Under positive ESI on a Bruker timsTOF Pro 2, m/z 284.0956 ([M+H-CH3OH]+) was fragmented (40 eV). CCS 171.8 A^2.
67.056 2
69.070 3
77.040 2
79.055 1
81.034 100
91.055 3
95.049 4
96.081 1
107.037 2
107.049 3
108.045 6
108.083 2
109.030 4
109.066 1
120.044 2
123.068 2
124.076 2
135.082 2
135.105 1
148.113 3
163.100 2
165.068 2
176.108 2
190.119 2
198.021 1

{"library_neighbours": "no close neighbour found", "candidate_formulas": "C14H21NO5S (+1.6 ppm), C15H23ClNO2P (-3.0 ppm), C15H14FN5O2 (+4.4 ppm), C8H22N5O4PS (+4.8 ppm), C11H19F2NO7 (+5.0 ppm); 43 CHNOPSFCl formulas within 10 ppm", "formula": "C14H21NO5S", "precursor_ion": "C13H18NO4S+", "smiles": "COCc1ccc(C(=O)N2CCC(C)(C)S(=O)(=O)CC2)o1"}
